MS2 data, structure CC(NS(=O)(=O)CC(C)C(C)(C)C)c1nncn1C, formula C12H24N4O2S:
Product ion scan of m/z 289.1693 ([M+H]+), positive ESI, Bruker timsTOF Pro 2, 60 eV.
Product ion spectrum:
84.057 [100] C3H6N3+ / 110.072 [28] C5H8N3+ / 111.067 [4] C4H7N4+ / 82.041 [3] C3H4N3+
CCS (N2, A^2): 171.4
